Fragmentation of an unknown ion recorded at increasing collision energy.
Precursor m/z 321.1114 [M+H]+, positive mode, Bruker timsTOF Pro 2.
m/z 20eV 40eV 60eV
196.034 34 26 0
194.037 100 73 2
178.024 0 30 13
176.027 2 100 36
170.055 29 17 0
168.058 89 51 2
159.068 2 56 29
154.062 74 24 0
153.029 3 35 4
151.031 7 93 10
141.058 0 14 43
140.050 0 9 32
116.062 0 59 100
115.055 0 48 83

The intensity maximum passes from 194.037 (C10H9ClNO+) at low energy to 116.062 (C9H8+) at high energy.
{"formula": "C15H17ClN4O2", "smiles": "Cc1noc(CCNC(=O)N2CCc3c(Cl)cccc3C2)n1"}
